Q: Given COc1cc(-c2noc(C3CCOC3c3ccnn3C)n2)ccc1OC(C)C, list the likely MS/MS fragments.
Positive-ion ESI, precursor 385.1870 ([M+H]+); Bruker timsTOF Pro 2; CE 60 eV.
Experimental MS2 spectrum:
```
69.0341   221 = C4H5O+
95.0606   220 = C5H7N2+
109.0401   330 = C5H5N2O+
111.0446   258
123.0556   218 = C6H7N2O+
124.0615   124
133.0402   201 = C7H5N2O+
163.0504   1000 = C8H7N2O2+
```
Ion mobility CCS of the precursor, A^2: 206.5
